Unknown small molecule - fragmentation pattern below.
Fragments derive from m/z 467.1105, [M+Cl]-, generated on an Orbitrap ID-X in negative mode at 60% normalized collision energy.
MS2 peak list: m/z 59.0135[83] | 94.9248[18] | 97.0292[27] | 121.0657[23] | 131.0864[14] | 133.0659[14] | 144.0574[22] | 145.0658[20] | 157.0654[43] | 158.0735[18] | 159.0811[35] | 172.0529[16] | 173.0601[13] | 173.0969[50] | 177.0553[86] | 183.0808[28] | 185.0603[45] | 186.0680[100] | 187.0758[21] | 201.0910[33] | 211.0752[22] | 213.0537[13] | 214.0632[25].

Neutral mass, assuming [M+Cl]-: 467.1105 - 34.9694 = 432.1411 Da.
113 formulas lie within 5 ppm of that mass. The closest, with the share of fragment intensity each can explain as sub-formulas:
C16H25N4O8P +0.2 ppm, 98%
C19H16N10O3 +1.0 ppm, 98%
C22H24O9 -2.2 ppm, 98%
Equal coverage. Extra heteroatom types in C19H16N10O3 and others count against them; C22H24O9 stands (-2.2 ppm, RDBE 11).
Given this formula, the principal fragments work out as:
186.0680 C12H10O2-, loss of C10H14ClO7
185.0603 C12H9O2-, loss of C10H15ClO7
177.0553 C10H9O3-, loss of C12H15ClO6
173.0969 C12H13O-, loss of C10H11ClO8
59.0135 C2H3O2-, loss of C20H21ClO7; acetate or sugar cross-ring ion
Bond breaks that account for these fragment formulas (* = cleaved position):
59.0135 *OC(C)=O
Predicted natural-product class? Terpenoids > Sesquiterpenoids > Guaiane sesquiterpenoids
Everything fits O1C2C(=O)C3=C(C)C(O)C(OC(=O)C(=CC)COC(C)=O)C4C(=C)C(=O)OC4C3C12C, a C22H24O9 molecule.
